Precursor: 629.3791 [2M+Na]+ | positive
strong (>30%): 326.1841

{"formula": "C17H25N3O2", "fragments": "326.1841 C17H25N3NaO2+", "instrument": "Bruker timsTOF Pro 2", "collision_energy": "40 eV", "ccs": "256.8"}
